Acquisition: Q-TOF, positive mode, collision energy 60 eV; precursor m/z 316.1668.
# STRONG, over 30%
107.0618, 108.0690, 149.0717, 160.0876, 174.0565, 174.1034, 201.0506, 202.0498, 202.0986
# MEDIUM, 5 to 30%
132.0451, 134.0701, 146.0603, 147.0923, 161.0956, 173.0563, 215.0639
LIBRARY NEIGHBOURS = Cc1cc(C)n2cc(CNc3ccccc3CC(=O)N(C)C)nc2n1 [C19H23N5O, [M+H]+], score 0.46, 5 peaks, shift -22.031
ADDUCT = [M+H]+
NEUTRAL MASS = 315.1583
FORMULA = C17H21N3O3
FRAGMENTS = 174.0565 C10H8NO2+; 146.0603 C9H8NO+; 134.0701 C7H8N3+; 108.0690 C6H8N2+; 107.0618 C6H7N2+
SMILES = c1(C(=O)Nc2cc(OCC)cc(OCC)c2)cc(C)nc(C)n1
NAME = N-(3,5-diethoxyphenyl)-2,6-dimethylpyrimidine-4-carboxamide
